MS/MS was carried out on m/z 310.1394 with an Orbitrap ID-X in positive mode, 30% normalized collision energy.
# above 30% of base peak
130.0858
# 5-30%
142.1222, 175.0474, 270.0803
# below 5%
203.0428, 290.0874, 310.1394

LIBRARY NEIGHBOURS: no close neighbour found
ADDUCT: [M+H]+
FORMULA: C14H19N3O5
GROUPS: amide; alcohol; tertiary amine; nitro; benzene ring; pyrrolidine
SMILES: O=C(CCN1CC(O)CC1CO)Nc1ccccc1[N+](=O)[O-]
